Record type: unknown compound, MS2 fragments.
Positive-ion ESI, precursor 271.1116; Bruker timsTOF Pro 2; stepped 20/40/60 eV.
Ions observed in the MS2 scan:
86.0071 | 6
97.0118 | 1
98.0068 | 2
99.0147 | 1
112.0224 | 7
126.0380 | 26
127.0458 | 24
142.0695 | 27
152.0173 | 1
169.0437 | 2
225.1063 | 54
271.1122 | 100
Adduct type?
[M+H]+
State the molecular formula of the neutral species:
C12H18N2O3S
SMILES:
CCC(NC(=O)c1scnc1C(C)(C)C)C(=O)O
Name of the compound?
2-[(4-tert-butyl-1,3-thiazol-5-yl)formamido]butanoic acid
